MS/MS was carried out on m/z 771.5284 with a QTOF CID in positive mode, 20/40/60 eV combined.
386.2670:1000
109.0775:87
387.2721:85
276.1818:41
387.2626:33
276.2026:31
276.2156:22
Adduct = [2M+H]+
Neutral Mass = 385.2590
Formula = C20H31N7O
Groups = amide, primary amine, pyrrolidine, pyrazole, pyrimidine
Smiles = CCn1cc(CN(C(=O)c2nc(C)c(C)c(N3CCC(N)C3)n2)C(C)C)cn1
